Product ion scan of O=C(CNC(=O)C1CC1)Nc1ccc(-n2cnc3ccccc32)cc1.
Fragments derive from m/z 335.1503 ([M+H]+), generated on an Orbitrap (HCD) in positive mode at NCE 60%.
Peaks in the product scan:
ions = [(210.1026, 1.00, "C13H12N3+"), (222.1027, 0.90, "C14H12N3+"), (236.0819, 0.62, "C14H10N3O+"), (92.0494, 0.28, "C6H6N+"), (209.0948, 0.25), (194.0839, 0.24, "C13H10N2+"), (69.0334, 0.16, "C4H5O+"), (211.0867, 0.10)]
